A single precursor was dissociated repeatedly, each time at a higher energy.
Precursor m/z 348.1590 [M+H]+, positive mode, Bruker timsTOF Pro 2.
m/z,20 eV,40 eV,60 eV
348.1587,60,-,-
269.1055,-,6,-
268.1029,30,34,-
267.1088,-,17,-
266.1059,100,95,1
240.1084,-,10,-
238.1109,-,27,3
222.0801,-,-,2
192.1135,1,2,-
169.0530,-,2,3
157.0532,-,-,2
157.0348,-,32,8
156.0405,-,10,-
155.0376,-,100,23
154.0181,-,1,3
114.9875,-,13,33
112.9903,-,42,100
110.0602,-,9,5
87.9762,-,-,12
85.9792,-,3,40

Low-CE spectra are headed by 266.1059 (C13H17ClN3O+); high-CE spectra are headed by 112.9903 (C4H2ClN2+).
Can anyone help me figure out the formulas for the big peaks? 266.1059 C13H17ClN3O+, 238.1109 C12H17ClN3+, 155.0376 C7H8ClN2+, 112.9903 C4H2ClN2+. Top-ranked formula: C17H22ClN5O. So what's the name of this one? 5-chloro-4-{2-[(4-methyl-1H-pyrazol-1-yl)methyl]pyrrolidine-1-carbonyl}-2-(propan-2-yl)pyrimidine. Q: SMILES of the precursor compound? Cc1cnn(CC2CCCN2C(=O)c2nc(C(C)C)ncc2Cl)c1.
